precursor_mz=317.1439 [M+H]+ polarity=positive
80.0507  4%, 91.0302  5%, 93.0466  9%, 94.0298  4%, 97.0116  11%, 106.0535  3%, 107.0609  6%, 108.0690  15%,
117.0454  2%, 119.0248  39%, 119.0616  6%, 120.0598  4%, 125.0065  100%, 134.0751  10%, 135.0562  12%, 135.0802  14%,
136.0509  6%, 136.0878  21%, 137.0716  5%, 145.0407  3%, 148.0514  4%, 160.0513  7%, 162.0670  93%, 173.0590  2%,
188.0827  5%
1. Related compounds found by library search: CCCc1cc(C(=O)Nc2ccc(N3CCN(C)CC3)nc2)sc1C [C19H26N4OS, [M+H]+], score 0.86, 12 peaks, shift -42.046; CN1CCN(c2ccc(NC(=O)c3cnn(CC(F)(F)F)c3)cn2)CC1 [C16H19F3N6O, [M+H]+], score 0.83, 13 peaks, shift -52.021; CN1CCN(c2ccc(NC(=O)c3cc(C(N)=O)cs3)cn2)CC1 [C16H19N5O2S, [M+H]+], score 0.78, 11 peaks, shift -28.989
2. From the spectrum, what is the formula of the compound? C16H20N4OS
3. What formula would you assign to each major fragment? 162.0670 C8H8N3O+; 160.0513 C8H6N3O+; 136.0878 C7H10N3+; 125.0065 C6H5OS+; 119.0616 C7H7N2+; 119.0248 C6H3N2O+; 108.0690 C6H8N2+; 97.0116 C5H5S+
4. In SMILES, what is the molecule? C1CN(C)CCN1c1ccc(NC(=O)c2sccc2C)cn1
5. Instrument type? Bruker timsTOF Pro 2
6. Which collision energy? 60 eV
7. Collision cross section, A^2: 181.6
